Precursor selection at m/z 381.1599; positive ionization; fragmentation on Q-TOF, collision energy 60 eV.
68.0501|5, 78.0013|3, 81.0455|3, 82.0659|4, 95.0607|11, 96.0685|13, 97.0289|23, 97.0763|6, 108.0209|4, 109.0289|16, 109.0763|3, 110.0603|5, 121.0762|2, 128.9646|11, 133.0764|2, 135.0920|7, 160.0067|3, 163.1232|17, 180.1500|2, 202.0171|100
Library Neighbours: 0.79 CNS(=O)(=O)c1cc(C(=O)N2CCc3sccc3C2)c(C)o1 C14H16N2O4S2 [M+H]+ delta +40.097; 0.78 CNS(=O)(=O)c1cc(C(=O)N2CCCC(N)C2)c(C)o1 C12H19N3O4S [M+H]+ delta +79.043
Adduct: [M+H]+
Neutral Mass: 380.1518
Formula: C17H24N4O4S
Fragments: 202.0171 C7H8NO4S+; 163.1232 C10H15N2+; 135.0920 C8H11N2+; 110.0603 C6H8NO+; 109.0289 C6H5O2+; 97.0763 C5H9N2+; 96.0685 C5H8N2+; 95.0607 C5H7N2+
Smiles: C1CN(C(=O)c2cc(S(=O)(=O)NC)oc2C)CCC1Cc1nccn1C
